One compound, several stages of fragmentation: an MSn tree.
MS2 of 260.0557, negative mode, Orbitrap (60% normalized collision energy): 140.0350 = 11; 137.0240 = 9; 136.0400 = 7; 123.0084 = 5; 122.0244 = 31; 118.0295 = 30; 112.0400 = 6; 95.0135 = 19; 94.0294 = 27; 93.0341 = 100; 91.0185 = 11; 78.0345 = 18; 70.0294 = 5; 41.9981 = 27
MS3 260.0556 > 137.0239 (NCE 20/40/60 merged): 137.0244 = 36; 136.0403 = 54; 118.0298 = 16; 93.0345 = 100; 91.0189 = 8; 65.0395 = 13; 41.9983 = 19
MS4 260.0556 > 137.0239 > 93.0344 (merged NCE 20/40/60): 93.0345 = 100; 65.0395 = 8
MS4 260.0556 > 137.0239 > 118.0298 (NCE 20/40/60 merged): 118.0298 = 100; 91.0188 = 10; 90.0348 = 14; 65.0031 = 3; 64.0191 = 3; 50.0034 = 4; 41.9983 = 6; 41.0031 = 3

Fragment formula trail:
C13H10NO5- -(C6H5NO2)-> C7H5O3- -(CO2)-> C6H5O-
adduct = [M-H]-
formula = C13H11NO5
smiles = O=C(NC1=CC(=O)C2OC2C1O)c1ccccc1O
name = (+)-DHMEQ
